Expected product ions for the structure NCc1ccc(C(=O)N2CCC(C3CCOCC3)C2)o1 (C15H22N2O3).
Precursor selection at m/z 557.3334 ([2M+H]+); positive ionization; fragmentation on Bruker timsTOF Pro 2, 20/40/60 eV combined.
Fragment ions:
mz|height
81.0343|78
109.0292|246
180.1040|55
234.1481|116
262.1447|1000
279.1694|875
Ion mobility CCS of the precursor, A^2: 248.6
